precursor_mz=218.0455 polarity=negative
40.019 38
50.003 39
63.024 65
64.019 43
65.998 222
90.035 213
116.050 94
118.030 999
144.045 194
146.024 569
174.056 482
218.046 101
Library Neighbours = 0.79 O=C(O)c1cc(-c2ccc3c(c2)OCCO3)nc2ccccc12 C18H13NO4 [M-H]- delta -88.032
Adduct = [M-H]-
Neutral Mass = 219.0532
Formula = C11H9NO4
Fragments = 174.056 C10H8NO2-; 146.024 C8H4NO2-; 144.045 C9H6NO-; 118.030 C7H4NO-; 116.050 C8H6N-
Neutral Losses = CO2 (carbon dioxide) to 174.056
Smiles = O=C(O)c1cc2cc3c(cc2[nH]1)OCCO3
Instrument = Orbitrap ID-X, MSn scans merged into one pseudo-MS2
Collision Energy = NCE 20/30/40/60 merged
